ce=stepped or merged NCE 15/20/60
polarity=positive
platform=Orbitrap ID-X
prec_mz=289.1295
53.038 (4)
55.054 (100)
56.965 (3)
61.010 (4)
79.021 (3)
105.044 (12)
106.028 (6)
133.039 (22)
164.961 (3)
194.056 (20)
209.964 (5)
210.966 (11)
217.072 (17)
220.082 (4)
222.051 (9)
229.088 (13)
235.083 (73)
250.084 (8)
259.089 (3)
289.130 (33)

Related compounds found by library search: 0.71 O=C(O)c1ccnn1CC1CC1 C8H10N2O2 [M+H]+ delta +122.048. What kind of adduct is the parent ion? [M+H]+. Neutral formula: C14H16N4O3. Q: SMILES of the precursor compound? CN(CC1CC1)C(=O)c1ccc2c(=O)[nH]c(=O)n(C)c2n1.
